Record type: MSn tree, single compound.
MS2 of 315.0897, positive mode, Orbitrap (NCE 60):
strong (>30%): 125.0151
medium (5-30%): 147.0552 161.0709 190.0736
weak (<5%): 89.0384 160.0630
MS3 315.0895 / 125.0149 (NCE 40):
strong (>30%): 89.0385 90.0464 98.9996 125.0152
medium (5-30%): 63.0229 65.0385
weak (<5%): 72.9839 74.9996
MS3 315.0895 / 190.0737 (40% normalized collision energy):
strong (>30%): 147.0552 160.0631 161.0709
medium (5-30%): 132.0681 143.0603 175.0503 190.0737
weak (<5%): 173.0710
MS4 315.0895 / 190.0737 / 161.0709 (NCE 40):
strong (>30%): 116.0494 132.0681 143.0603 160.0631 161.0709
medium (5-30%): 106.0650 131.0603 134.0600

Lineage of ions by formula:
C17H16ClN2O2+, minus C10H10N2O2 gives C7H6Cl+
C17H16ClN2O2+, minus C7H6Cl gives C10H10N2O2+, minus CHO gives C9H9N2O+
ADDUCT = [M+H]+
FORMULA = C17H15ClN2O2
SMILES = c12nc(OCc3cccc(Cl)c3)ccc1cc(OC)cc2N
